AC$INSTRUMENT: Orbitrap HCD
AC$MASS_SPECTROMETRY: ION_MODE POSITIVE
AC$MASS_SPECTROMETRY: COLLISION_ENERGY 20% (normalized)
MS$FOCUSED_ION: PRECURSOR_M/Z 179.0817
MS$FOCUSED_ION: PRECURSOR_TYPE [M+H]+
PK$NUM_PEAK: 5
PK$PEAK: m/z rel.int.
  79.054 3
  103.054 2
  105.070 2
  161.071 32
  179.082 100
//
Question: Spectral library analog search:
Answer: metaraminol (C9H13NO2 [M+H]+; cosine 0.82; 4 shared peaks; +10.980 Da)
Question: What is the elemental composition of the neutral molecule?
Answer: C9H10N2O2
Question: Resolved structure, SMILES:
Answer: O=C(O)c1cc2n(n1)CC1(CC1)C2
